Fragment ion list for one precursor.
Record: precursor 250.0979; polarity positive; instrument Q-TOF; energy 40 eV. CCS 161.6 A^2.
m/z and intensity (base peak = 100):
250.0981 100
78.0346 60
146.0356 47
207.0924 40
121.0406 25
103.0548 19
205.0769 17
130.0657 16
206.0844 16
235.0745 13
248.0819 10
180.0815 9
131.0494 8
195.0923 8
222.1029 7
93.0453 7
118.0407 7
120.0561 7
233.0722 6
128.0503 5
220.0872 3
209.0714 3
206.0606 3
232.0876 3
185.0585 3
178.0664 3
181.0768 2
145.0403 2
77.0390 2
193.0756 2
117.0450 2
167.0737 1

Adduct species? [M+H]+. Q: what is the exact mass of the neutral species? 249.0902. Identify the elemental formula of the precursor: C15H12N3O+. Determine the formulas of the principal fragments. 233.0722 C15H9N2O+, 232.0876 C15H10N3+, 222.1029 C14H12N3+, 220.0872 C14H10N3+, 146.0356 C7H4N3O+, 120.0561 C6H6N3+, 118.0407 C6H4N3+, 103.0548 C8H7+. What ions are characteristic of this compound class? 77.0390 = phenyl. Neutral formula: C15H11N3O. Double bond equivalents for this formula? 12. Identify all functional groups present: benzene ring; pyridine; pyrimidine. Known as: 2-(2-phenylethenyl)-3H,4H-pyrido[3,4-d]pyrimidin-4-one. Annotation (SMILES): O=c1[nH]c(C=Cc2ccccc2)nc2cnccc12.
